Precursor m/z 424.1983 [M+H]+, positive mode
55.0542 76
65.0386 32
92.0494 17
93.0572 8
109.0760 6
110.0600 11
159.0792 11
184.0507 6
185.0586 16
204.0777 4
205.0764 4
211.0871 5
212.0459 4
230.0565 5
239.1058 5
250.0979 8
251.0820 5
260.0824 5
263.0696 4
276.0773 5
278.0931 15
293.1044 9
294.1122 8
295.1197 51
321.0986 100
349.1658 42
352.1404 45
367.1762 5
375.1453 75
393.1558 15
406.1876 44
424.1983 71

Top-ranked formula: C22H25N5O4. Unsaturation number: 13. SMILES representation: c1(C)cncc(Oc2cc(NC(=O)NC)ncc2-c2ccc(OCC(C)(C)O)nc2)c1. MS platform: Orbitrap ID-X, MSn scans merged into one pseudo-MS2. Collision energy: NCE 20/30/40/60 merged.
